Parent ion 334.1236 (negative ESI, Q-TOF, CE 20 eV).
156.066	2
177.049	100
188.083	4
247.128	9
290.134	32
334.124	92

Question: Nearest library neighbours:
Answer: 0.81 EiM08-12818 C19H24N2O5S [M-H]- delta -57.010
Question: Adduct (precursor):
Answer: [M-H]-
Question: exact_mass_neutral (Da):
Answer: 335.1304
Question: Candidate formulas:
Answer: C16H21N3O3S (+1.5 ppm), C17H22NO4P (+6.7 ppm), C15H24Cl2FN3 (-6.7 ppm), C13H25N3O3S2 (-8.5 ppm); 58 CHNOPSFCl formulas within 10 ppm
Question: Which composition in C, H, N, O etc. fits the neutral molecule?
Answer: C16H21N3O3S
Question: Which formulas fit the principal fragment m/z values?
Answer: 290.134 C15H20N3OS-; 177.049 C9H9N2S-
Question: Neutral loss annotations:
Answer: CO2 (carbon dioxide) to 290.134
Question: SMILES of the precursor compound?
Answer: CCCC(C)(NC(=O)c1sc2nc(C)nc(C)c2c1C)C(=O)O
